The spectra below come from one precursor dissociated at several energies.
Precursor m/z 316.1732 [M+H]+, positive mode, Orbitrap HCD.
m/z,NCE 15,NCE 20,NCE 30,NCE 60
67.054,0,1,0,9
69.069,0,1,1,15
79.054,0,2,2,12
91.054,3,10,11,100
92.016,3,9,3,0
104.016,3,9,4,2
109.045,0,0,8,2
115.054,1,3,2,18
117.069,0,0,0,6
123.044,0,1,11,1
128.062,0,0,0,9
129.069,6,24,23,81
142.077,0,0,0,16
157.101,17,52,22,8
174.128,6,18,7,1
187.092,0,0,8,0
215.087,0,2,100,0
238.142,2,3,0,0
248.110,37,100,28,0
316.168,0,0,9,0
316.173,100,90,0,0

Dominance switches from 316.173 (C19H26NOS+) to 91.054 (C7H7+) across the collision energy range.
Candidate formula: C19H25NOS
What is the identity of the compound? 2-(cyclopentylsulfanyl)-1-{6-phenyl-2-azaspiro[3.3]heptan-2-yl}ethan-1-one
In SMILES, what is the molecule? O=C(CSC1CCCC1)N1CC2(CC(c3ccccc3)C2)C1
